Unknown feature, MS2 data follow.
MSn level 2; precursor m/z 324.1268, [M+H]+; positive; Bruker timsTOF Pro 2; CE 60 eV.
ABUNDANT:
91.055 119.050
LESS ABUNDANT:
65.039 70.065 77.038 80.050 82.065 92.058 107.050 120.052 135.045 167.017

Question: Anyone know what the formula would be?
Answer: C16H21NO4S
Question: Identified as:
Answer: N-cyclopropyl-N-[(oxolan-3-yl)methyl]-2,3-dihydro-1-benzofuran-5-sulfonamide
Question: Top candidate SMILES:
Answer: O=S(=O)(c1ccc2c(c1)CCO2)N(CC1CCOC1)C1CC1
